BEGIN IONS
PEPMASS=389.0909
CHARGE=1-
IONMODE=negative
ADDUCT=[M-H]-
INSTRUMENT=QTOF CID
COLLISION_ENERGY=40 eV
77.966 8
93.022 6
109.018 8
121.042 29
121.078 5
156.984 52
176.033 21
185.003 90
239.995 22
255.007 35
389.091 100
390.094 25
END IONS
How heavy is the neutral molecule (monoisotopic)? 390.0973
Q: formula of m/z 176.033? C7H5F3NO-
Which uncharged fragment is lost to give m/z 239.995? C8H11N3
State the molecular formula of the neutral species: C15H17F3N4O3S
Sum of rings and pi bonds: 8
Q: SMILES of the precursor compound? c12nccn1CC(CNS(=O)(=O)c1ccc(OCC(F)(F)F)nc1)CC2
Identity: N-({5H,6H,7H,8H-imidazo[1,2-a]pyridin-6-yl}methyl)-6-(2,2,2-trifluoroethoxy)pyridine-3-sulfonamide
